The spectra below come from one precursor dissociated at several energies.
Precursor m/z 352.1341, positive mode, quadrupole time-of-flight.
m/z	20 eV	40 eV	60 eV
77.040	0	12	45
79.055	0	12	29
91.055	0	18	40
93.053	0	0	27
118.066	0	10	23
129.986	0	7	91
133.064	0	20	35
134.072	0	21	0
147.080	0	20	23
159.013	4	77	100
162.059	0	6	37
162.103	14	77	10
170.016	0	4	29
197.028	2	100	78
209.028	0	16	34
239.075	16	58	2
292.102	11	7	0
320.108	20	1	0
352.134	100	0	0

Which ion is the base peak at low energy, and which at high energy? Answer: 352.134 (C16H20ClFN5O+) and 159.013 (C6H5ClFN2+), respectively.
adduct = [M+H]+
fragments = 320.108 C15H16ClFN5+; 239.075 C12H13ClFN2+; 209.028 C10H7ClFN2+; 197.028 C9H7ClFN2+; 170.016 C8H6ClFN+; 162.103 C9H12N3+; 162.059 C9H7FN2+; 159.013 C6H5ClFN2+
formula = C16H19ClFN5O
smiles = COCc1n[nH]c(C2CN(c3ncc(Cl)cc3F)CC2C2CC2)n1
